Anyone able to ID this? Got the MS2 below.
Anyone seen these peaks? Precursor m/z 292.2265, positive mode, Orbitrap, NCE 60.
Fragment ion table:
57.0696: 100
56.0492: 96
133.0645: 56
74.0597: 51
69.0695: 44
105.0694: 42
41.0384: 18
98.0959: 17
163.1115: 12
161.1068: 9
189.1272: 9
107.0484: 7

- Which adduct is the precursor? [M+H]+
- Monoisotopic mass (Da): 291.2198
- Composition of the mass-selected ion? C18H30NO2+
- Annotate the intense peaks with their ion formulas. 133.0645 C9H9O+, 57.0696 C4H9+, 56.0492 C3H6N+
- m/z 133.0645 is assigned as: C9H9O+
- Which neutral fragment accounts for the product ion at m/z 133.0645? C9H21NO
- Notable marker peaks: 57.0696 = butyl cation
- So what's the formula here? C18H29NO2
- Determine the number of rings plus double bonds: 5
- Please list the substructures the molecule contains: alcohol, secondary amine, benzene ring
- What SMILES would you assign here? CC(C)(C)c1ccc(OCC(O)CNC2CCCC2)cc1
